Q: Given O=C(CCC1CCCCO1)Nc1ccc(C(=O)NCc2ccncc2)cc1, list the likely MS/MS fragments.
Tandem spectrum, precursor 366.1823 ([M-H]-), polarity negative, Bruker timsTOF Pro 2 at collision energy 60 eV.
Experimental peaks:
[78.035,2%][C5H4N-] [92.050,100%][C6H6N-] [118.030,12%][C7H4NO-] [131.039,3%][C8H5NO-] [132.047,5%][C8H6NO-] [133.043,4%][C7H5N2O-] [134.049,19%][C7H6N2O-] [226.096,4%]
